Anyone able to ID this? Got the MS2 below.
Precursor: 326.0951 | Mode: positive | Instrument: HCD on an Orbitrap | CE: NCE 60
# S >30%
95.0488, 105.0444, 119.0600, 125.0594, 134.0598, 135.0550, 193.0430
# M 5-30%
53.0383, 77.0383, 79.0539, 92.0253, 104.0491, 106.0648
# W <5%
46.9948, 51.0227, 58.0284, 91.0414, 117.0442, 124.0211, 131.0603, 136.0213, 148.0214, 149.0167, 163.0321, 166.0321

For [M+H]+ the neutral molecule weighs 326.0951 - 1.0073 = 325.0878.
34 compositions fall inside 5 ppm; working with C17H15N3O2S (-2.1 ppm; RDBE 12).
The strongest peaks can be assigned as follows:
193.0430 C9H9N2OS+, loss of C8H7NO
134.0598 C8H8NO+, loss of C9H8N2OS
119.0600 C7H7N2+, loss of C10H9NO2S
95.0488 C6H7O+, loss of C11H9N3OS
79.0539 C6H7+, loss of C11H9N3O2S
Putative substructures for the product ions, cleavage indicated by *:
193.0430 *N=C1SCC(=O)N1c1ccccc1
134.0598 *N=Cc1ccc(OC)cc1
95.0488 *Oc1ccc(*)cc1
79.0539 *c1ccccc1
Taken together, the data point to 4-methoxybenzaldehyde (4-oxo-3-phenyl-1,3-thiazolidin-2-ylidene)hydrazone (C17H15N3O2S; COc1ccc(C=NN=C2SCC(=O)N2c2ccccc2)cc1).
